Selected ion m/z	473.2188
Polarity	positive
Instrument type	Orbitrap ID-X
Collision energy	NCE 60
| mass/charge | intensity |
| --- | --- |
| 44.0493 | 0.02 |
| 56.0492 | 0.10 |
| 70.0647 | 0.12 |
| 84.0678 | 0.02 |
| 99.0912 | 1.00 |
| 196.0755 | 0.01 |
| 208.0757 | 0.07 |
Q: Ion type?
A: [M+H]+
Q: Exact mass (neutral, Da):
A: 472.2111
Q: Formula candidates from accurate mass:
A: C21H33ClF4N2O3 (-0.1 ppm), C27H28N4O4 (+1.0 ppm), C19H33Cl2F3N6 (+4.1 ppm), C16H30F2N6O8 (+4.7 ppm); 110 CHNOPSFCl formulas within 5 ppm
Q: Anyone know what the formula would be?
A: C27H28N4O4
Q: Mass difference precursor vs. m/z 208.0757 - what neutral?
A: C13H19N3O3
Q: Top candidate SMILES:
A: COc1ccc(NC(=O)N2CCN(Cc3nc4cc(-c5ccccc5)ccc4o3)CC2)c(OC)c1
